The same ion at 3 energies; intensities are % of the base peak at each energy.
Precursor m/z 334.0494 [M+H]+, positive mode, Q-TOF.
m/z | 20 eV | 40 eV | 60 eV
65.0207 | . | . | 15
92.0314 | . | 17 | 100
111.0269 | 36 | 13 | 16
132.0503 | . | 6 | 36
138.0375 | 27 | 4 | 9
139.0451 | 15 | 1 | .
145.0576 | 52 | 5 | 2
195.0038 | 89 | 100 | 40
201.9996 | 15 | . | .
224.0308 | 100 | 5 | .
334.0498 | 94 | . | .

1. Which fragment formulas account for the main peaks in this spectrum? 224.0308 C9H10N3S2+; 201.9996 C7H8NO2S2+; 195.0038 C5H5F2N2O2S+; 139.0451 C7H9NS+; 138.0375 C7H8NS+; 65.0207 C2H3F2+
2. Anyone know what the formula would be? C12H13F2N3O2S2
3. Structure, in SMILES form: O=S(=O)(c1cnn(CC(F)F)c1)N1CCc2sccc2C1
4. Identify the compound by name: 1-(2,2-difluoroethyl)-4-{4H,5H,6H,7H-thieno[3,2-c]pyridine-5-sulfonyl}-1H-pyrazole
